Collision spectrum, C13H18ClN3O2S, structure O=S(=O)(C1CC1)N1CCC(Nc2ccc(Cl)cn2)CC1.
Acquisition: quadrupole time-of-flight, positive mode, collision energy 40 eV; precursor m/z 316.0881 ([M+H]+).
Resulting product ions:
intermediate (5-30%): 82.065 84.081 96.081 124.112 129.022
dominant (30-100%): 105.001 134.028
